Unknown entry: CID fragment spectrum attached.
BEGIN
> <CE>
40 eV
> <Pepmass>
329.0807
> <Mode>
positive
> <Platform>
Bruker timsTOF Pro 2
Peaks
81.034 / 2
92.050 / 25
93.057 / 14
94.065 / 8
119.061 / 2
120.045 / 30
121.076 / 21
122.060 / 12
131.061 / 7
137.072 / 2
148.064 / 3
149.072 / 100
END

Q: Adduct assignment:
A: [M+H]+
Q: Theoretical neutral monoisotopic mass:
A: 328.0727
Q: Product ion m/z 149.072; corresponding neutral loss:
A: C8H5ClN2O
Q: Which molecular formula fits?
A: C16H13ClN4O2
Q: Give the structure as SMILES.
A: Cc1ccc(C(=O)NCc2nc(-c3cccc(Cl)c3)no2)cn1
Q: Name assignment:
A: N-{[3-(3-chlorophenyl)-1,2,4-oxadiazol-5-yl]methyl}-6-methylpyridine-3-carboxamide
